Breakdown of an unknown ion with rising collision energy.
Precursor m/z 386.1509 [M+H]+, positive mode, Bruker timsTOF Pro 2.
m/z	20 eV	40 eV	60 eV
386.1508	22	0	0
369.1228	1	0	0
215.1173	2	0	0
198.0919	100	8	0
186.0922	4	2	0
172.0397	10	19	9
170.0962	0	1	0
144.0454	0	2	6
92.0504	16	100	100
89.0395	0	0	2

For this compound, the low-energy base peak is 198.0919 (C13H12NO+) and the high-energy base peak is 92.0504 (C6H6N+).
{"formula": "C23H19N3O3", "smiles": "O=C(NCc1ccc(OCc2cccnc2)cc1)c1c[nH]c(=O)c2ccccc12", "name": "1-oxo-N-({4-[(pyridin-3-yl)methoxy]phenyl}methyl)-1,2-dihydroisoquinoline-4-carboxamide"}
